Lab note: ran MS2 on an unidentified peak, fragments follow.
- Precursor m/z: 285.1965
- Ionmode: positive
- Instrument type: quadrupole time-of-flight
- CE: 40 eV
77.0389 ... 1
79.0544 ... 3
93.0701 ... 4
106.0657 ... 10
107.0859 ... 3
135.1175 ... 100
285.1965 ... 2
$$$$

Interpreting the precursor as [M+H]+ gives M = 285.1965 - 1.0073, i.e. 284.1892 Da.
Taking C18H24N2O from the 10 candidates at 10 ppm (+1.3 ppm error, RDBE 8).
Taking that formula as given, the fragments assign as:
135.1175 C10H15+, loss of C8H10N2O
107.0859 C8H11+, loss of C10H14N2O
106.0657 C7H8N+, loss of C11H17NO
93.0701 C7H9+, loss of C11H16N2O
Substructures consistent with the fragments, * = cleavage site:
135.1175 *C12CC3CC(CC(C3)C1)C2
106.0657 *C(C)c1ccccn1
Our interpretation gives N-[1-(pyridin-2-yl)ethyl]adamantane-1-carboxamide (C18H24N2O): CC(NC(=O)C12CC3CC(CC(C3)C1)C2)c1ccccn1
